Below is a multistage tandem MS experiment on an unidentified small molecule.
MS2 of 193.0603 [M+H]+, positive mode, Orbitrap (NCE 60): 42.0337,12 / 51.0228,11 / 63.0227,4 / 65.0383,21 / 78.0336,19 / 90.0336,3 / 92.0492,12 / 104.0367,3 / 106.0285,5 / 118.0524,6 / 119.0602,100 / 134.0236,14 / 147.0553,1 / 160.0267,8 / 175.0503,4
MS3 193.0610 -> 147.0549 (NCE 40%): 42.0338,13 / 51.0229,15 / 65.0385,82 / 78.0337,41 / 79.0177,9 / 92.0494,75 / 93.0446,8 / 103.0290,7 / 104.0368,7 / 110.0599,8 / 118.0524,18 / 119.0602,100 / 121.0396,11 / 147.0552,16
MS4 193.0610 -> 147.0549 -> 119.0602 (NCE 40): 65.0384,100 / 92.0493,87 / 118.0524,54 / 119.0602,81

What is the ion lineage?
C9H9N2O3+ -(CH2O2)-> C8H7N2O+ -(CO)-> C7H7N2+
Neutral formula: C9H8N2O3. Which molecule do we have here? 3-(1-methyl-1H-pyrazol-4-yl)furan-2-carboxylic acid. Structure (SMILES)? Cn1cc(-c2ccoc2C(=O)O)cn1.
